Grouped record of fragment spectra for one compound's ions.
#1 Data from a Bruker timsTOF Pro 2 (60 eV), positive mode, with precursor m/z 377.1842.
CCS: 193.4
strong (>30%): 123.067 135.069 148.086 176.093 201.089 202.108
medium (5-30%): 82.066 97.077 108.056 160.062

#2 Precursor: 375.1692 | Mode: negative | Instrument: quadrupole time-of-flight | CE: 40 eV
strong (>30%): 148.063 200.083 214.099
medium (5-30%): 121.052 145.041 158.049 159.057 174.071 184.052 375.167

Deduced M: 376.1769 from 377.1842 as [M+H]+, 376.1765 from 375.1692 as [M-H]-.
FORMULA: C19H20N8O
FRAGMENTS: from the [M-H]- precursor, 214.099 C12H12N3O-; 200.083 C11H10N3O-; 158.049 C7H4N5-; 148.063 C6H6N5-; 121.052 C5H5N4-
SMILES: Cc1nc2cncc(N3CCN(Cc4nc5ccccc5c(=O)[nH]4)CC3)n2n1
